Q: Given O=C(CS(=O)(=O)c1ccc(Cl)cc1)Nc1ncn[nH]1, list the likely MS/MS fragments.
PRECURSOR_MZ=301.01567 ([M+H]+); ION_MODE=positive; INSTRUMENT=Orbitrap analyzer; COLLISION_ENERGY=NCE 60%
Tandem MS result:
strong (>30%): 85.05043
medium (5-30%): 84.04262 111.02969 129.00975 139.00537
weak (<5%): 43.02890 57.04443 126.05325 174.96137
